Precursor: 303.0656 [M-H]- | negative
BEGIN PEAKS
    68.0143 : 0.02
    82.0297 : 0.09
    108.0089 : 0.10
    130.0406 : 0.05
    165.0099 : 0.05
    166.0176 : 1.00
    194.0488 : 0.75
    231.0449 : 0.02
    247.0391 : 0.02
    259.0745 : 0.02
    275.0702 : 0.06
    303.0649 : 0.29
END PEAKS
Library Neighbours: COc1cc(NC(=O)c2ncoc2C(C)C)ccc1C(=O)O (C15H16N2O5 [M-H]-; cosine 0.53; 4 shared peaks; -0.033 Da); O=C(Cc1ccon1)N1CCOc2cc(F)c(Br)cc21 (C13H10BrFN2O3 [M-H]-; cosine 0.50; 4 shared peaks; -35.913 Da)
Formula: C14H13ClN4O2
Rdbe: 10
Smiles: CCn1c(NC(=O)Cc2ccon2)nc2cc(Cl)ccc21
Instrument: Bruker timsTOF Pro 2
Collision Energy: 20/40/60 eV combined
Ccs: 170.7
